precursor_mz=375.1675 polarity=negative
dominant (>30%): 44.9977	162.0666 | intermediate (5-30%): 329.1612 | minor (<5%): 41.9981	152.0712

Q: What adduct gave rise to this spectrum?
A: [M+HCOO]-
Q: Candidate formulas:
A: C16H30Cl2F2 (+0.1 ppm), C17H22N4O3 (+0.3 ppm), C12H23ClN8O (+2.9 ppm), C14H29ClF2N2S (-4.6 ppm), C15H27N2O4P (-4.7 ppm); 21 CHNOPSFCl formulas within 5 ppm
Q: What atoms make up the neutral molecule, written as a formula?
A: C17H22N4O3
Q: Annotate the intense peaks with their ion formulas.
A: 329.1612 C17H21N4O3-; 162.0666 C8H8N3O-
Q: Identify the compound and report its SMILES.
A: CCOc1ccc(NC(=O)NC2CCc3[nH]ncc3C2)cc1OC
Q: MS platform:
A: Orbitrap ID-X
Q: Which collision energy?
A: NCE 20%
